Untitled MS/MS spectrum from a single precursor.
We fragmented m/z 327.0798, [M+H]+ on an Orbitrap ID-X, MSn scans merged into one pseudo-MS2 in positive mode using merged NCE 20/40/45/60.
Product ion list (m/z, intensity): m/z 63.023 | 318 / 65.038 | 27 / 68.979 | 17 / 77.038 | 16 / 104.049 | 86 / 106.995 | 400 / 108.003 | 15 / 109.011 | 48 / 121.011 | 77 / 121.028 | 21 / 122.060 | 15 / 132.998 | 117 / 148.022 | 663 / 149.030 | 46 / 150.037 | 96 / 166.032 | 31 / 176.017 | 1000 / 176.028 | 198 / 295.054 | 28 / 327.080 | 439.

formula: C17H14N2O3S
rdbe: 12
smiles: COC(=O)c1ccc(NC(=O)c2ccc3nc(C)sc3c2)cc1
